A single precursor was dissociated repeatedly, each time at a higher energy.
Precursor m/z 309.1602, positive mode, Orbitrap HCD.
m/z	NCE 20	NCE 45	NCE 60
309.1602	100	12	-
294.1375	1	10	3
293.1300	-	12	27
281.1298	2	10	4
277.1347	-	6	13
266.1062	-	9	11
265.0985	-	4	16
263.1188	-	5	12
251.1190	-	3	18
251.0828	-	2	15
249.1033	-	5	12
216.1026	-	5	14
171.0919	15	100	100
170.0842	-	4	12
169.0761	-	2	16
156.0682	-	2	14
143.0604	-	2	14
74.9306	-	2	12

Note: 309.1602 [C19H21N2O2+] is the top peak at low CE, replaced by 171.0919 [C11H11N2+] once the energy is high.
{"adduct": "[M+H]+", "fragments": "293.1300 C18H17N2O2+; 277.1347 C18H17N2O+; 266.1062 C16H14N2O2+; 265.0985 C16H13N2O2+; 263.1188 C17H15N2O+; 251.1190 C16H15N2O+; 251.0828 C15H11N2O2+; 249.1033 C16H13N2O+", "formula": "C19H20N2O2", "smiles": "COc1ccc(C=C2CCCN=C2c2cccnc2)c(OC)c1", "name": "Gts-21"}
